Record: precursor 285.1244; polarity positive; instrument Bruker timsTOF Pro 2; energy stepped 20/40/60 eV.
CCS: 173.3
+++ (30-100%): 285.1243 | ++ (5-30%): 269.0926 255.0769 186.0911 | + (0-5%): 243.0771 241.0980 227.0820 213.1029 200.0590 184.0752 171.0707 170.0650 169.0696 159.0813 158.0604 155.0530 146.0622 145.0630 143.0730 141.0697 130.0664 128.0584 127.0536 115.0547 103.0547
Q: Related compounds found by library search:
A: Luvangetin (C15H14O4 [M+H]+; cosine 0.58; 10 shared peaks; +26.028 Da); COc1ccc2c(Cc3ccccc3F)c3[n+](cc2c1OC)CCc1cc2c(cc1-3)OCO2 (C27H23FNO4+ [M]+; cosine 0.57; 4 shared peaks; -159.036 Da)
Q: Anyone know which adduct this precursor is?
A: [M+H]+
Q: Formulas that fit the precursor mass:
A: C13H17FN2O4 (-0.4 ppm), C16H16N2O3 (+3.6 ppm), C14H18F2N2S (+4.4 ppm), C11H16F4N2O2 (+8.2 ppm); 32 CHNOPSFCl formulas within 10 ppm
Q: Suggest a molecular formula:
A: C16H16N2O3
Q: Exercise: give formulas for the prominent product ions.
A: 269.0926 C15H13N2O3+, 255.0769 C14H11N2O3+, 241.0980 C14H13N2O2+
Q: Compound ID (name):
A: 5-methoxy-2-[2-(2-methyl-2,3-dihydro-1-benzofuran-5-yl)ethenyl]-1,4-dihydropyrimidin-4-one
Q: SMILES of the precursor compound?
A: c1[nH]c(C=Cc2ccc3c(c2)CC(C)O3)nc(=O)c1OC
